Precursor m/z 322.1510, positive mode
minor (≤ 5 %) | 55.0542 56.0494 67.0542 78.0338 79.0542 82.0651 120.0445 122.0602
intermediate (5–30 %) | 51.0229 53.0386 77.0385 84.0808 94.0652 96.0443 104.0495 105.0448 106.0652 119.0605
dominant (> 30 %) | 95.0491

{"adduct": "[M+H]+", "neutral_mass": "321.1437", "candidate_formulas": "C14H19N5O4 (+0.1 ppm), C10H23F3N3O3P (+2.5 ppm), C9H20ClN9O2 (+2.7 ppm), C7H16F5N9 (-3.6 ppm); 16 CHNOPSFCl formulas within 5 ppm", "formula": "C14H19N5O4", "fragments": "106.0652 C7H8N+; 104.0495 C7H6N+; 95.0491 C6H7O+; 84.0808 C5H10N+; 77.0385 C6H5+", "smiles": "[N-]=[N+]=Nc1ccccc1COC(=O)NCCCCC(N)C(=O)O", "instrument": "Orbitrap ID-X", "collision_energy": "60% (normalized)"}
